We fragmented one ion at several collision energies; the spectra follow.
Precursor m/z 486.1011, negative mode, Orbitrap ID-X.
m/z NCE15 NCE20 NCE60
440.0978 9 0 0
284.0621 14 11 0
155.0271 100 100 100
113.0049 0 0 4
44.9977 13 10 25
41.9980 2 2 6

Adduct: [M+HCOO]-
Fragments: 155.0271 C8H8ClO-
Formula: C21H20ClN5O2S
Smiles: Cc1cc(C)cc(Cl)c1OCC(=O)NCc1ccc(-c2nn3c(C)nnc3s2)cc1
Name: 2-(2-chloro-4,6-dimethylphenoxy)-N-[4-(3-methyl[1,2,4]triazolo[3,4-b][1,3,4]thiadiazol-6-yl)benzyl]acetamide
